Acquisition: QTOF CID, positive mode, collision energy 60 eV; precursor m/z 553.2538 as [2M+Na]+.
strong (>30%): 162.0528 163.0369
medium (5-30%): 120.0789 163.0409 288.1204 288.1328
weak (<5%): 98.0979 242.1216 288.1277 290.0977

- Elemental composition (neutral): C14H19NO4
- Can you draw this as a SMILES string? C1CCCCC1(NC(=O)c1ccc(CC)o1)C(=O)O
- Compound: 1-(5-ethylfuran-2-amido)cyclohexane-1-carboxylic acid
